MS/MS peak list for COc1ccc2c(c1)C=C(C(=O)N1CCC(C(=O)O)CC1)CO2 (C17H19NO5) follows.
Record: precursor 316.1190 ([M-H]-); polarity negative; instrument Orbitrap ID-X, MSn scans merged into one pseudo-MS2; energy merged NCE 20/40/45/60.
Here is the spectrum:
Peak m/z  relative abundance  ion
117.035  11  C8H5O-
145.029  100  C9H5O2-
146.037  41  C9H6O2-
161.060  7  C10H9O2-
175.040  15  C10H7O3-
256.098  8  C15H14NO3-
257.106  35  C15H15NO3-
316.119  49  C17H18NO5-
